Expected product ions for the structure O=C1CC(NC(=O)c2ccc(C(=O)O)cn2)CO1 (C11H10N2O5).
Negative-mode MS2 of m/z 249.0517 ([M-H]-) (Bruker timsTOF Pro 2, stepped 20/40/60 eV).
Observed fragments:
117.045 22 C7H5N2-
121.040 186 C6H5N2O-
145.041 999 C8H5N2O-
161.072 376 C9H9N2O-
205.062 585 C10H9N2O3-
249.051 41 C11H9N2O5-
Collision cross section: 173.2
